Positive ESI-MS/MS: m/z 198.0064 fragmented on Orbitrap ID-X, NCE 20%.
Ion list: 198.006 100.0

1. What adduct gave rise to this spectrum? [M+H]+
2. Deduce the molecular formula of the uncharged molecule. C7H4ClN3O2
